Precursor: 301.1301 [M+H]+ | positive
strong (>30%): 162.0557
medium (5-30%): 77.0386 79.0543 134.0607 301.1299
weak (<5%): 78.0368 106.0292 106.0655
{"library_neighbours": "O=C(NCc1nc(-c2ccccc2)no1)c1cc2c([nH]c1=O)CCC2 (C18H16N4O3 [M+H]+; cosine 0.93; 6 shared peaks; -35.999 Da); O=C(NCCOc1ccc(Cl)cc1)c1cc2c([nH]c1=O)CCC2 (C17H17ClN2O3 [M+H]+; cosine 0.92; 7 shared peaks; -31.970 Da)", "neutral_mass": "300.1222", "formula": "C15H16N4O3", "fragments": "162.0557 C9H8NO2+, 134.0607 C8H8NO+, 106.0655 C7H8N+", "groups": "amide; pyridine", "smiles": "O=C(NCc1nc(C2CC2)no1)c1cc2c([nH]c1=O)CCC2", "instrument": "Bruker timsTOF Pro 2", "collision_energy": "stepped 20/40/60 eV", "ccs": "172.9"}
